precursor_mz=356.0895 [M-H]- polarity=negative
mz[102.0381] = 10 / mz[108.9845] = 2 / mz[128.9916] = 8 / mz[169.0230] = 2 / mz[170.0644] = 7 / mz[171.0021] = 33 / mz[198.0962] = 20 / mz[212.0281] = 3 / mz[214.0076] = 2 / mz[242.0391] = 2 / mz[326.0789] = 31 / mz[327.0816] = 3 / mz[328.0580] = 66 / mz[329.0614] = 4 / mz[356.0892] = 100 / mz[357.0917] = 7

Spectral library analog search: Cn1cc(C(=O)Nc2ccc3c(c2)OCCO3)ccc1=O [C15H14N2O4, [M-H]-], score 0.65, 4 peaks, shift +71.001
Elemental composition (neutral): C17H21ClFNO2S
How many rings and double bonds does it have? 7
SMILES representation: CCSC1(CNC(=O)C2CCOC2c2ccc(Cl)c(F)c2)CC1
What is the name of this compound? rac-(2R,3R)-2-(4-chloro-3-fluorophenyl)-N-{[1-(ethylsulfanyl)cyclopropyl]methyl}oxolane-3-carboxamide
Instrument: Bruker timsTOF Pro 2
CE: stepped 20/40/60 eV
CCS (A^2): 184.0
